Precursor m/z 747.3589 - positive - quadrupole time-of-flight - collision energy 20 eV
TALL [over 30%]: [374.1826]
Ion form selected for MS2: [2M+H]+. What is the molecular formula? C18H23N5O4. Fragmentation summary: 374.1826 C18H24N5O4+.
